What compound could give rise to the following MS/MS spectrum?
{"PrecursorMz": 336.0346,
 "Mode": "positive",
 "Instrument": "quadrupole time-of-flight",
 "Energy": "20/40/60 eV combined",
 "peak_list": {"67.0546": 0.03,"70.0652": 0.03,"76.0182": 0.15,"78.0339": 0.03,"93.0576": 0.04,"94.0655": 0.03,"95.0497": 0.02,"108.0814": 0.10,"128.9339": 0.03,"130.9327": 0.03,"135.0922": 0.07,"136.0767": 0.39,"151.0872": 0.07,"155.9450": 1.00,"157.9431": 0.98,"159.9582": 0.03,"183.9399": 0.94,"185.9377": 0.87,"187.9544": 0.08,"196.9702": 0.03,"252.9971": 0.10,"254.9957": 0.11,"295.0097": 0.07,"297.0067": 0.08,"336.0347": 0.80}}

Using [M+H]+, the arithmetic 336.0346 - 1.0073 gives 335.0273 Da for M.
Allowing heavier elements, C14H14BrN3O2 fits at +1.1 ppm (RDBE 9).
Interpretation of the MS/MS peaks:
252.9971 C10H10BrN2O+, loss of C4H5NO
183.9399 C6H3BrNO+, loss of C8H12N2O
155.9450 C5H3BrN+, loss of C9H12N2O2
136.0767 C8H10NO+, loss of C6H5BrN2O
76.0182 C5H2N+, loss of C9H13BrN2O2
Proposed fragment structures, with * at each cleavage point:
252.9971 *C1CCCN1C(=O)c1cncc(Br)c1
183.9399 *C(=O)c1cncc(Br)c1
155.9450 *c1cncc(Br)c1
136.0767 *CCCC(*)c1cc(C)no1
Correct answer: Cc1cc(C2CCCN2C(=O)c2cncc(Br)c2)on1 with formula C14H14BrN3O2
